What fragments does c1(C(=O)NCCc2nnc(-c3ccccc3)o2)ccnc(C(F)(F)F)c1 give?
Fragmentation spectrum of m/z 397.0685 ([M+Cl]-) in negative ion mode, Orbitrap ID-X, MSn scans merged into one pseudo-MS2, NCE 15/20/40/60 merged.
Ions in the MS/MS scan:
361.0914 100, 189.0275 82, 41.9983 48, 159.0562 13, 397.0683 9, 146.0221 8, 117.0456 7, 68.9957 3
